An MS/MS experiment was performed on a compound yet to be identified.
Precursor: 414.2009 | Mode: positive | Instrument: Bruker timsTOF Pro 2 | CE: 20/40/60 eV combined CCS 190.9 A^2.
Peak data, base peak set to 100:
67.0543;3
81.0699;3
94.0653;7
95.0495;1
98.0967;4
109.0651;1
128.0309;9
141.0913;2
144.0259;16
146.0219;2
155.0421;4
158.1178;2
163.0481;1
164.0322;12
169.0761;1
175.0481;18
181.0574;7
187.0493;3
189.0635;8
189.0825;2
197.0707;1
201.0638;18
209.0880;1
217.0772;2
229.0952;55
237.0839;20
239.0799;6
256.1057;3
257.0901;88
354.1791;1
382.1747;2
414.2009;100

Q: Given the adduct [M+H]+, what is the neutral mass? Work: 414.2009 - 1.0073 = 413.1936 Da.
Accurate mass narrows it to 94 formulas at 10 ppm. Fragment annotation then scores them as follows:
C15H24FN9O4 +0.2 ppm, 99%
C21H30F2NO3P +1.2 ppm, 100%
C17H28ClN7O3 -1.4 ppm, 98%
C20H26F3N3O3 +2.4 ppm, 100%
C18H23N9O3 +3.0 ppm, 100%
Fragments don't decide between C20H26F3N3O3 and C18H23N9O3 here. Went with C20H26F3N3O3 (+2.4 ppm, RDBE 8).
Identify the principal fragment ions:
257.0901 C12H12F3N2O+, loss of C8H15NO2
237.0839 C12H11F2N2O+, loss of C8H16FNO2
229.0952 C11H12F3N2+, loss of C9H15NO3
201.0638 C9H8F3N2+, loss of C11H19NO3
175.0481 C7H6F3N2+, loss of C13H21NO3
Here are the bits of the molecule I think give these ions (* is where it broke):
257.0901 *C(=O)C1CCCN(c2ncccc2C(F)(F)F)C1
229.0952 *C1CCCN(c2ncccc2C(F)(F)F)C1
With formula C20H26F3N3O3, the structure that explains the spectrum is COC(=O)C1(NC(=O)C2CCCN(c3ncccc3C(F)(F)F)C2)CCCCC1.
